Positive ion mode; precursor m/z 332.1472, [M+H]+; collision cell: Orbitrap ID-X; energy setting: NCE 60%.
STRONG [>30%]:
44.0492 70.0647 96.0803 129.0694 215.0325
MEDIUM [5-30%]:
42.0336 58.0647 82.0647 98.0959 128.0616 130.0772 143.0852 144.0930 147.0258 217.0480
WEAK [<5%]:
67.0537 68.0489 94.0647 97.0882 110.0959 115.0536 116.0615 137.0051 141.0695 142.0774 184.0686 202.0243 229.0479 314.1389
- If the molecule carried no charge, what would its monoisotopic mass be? 331.1406
- Ion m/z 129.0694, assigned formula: C10H9+
- Empirical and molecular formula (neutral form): C19H22FNOS
- Structure, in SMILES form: CN1CCC(C(O)c2ccccc2Sc2ccccc2F)CC1
